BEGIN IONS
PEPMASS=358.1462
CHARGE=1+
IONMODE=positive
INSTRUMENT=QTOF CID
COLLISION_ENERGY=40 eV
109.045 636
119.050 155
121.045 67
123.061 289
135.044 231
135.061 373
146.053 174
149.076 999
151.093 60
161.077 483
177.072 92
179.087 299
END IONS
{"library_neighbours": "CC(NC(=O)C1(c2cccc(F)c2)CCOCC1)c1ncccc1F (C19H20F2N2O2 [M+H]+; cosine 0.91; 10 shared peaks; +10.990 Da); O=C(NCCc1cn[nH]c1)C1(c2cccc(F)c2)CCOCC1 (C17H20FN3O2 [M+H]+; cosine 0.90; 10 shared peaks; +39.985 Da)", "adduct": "[M+H]+", "formula": "C20H20FNO4", "smiles": "O=C(O)c1cccc(CNC(=O)C2(c3cccc(F)c3)CCOCC2)c1"}
